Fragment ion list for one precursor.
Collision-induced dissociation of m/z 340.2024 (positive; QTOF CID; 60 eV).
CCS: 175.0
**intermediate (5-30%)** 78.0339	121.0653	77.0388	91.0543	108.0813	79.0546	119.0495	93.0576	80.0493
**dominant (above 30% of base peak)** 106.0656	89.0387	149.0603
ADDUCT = [M+H]+
FORMULA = C20H25N3O2
SMILES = COCc1cccc(C(=O)N2CCN(C(C)c3cccnc3)CC2)c1
